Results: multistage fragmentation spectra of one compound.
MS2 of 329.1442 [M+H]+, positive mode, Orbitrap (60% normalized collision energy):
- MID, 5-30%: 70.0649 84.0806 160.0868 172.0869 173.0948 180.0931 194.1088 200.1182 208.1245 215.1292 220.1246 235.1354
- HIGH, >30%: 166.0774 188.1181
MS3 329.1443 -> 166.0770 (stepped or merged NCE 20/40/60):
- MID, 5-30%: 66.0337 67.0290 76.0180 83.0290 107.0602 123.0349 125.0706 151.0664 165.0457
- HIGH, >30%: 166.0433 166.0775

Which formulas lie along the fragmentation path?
C14H22FN4O2S+ -(C6H13NO2S)-> C8H9FN3+
Question: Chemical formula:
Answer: C14H21FN4O2S
Question: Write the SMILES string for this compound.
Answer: CN(C1CCN(c2ncnc(C3CC3)c2F)CC1)S(C)(=O)=O
Question: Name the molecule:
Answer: N-[1-(6-cyclopropyl-5-fluoropyrimidin-4-yl)piperidin-4-yl]-N-methylmethanesulfonamide
